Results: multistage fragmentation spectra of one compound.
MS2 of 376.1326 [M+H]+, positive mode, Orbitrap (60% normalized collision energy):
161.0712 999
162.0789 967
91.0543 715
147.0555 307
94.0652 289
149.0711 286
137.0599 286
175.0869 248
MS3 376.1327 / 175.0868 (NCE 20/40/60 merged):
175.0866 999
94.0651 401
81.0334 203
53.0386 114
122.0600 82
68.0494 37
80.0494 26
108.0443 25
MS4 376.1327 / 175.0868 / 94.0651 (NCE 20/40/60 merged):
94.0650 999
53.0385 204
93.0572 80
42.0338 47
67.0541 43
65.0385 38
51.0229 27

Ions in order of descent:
C18H22N3O4S+, minus C8H11NO3S gives C10H11N2O+, minus C4H3NO gives C6H8N+
- Assigned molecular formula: C18H21N3O4S
- In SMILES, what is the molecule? COc1ccc(S(=O)(=O)NCCc2nc(-c3ccco3)cn2C)c(C)c1
